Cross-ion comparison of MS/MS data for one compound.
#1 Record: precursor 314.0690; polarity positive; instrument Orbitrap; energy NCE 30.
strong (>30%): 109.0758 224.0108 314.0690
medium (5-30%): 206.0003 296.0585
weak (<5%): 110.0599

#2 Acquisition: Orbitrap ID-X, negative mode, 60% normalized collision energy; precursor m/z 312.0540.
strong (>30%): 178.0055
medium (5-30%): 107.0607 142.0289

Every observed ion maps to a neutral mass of 313.0617 from 314.0690 as [M+H]+, 313.0613 from 312.0540 as [M-H]-.
So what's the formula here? C16H12ClN3O2. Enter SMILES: Cc1cccnc1NC(=O)c1c[nH]c2c(Cl)cccc2c1=O.
